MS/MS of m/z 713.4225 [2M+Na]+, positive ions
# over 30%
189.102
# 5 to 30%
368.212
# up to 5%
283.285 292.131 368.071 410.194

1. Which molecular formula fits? C18H27N5O2
2. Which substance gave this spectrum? 3-[3,5-dimethyl-1-(propan-2-yl)-1H-pyrazol-4-yl]-1-[(4-methoxy-3,5-dimethylpyridin-2-yl)methyl]urea
3. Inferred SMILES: COc1c(C)cnc(CNC(=O)Nc2c(C)nn(C(C)C)c2C)c1C
4. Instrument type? Bruker timsTOF Pro 2
5. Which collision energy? 60 eV
6. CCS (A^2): 286.1
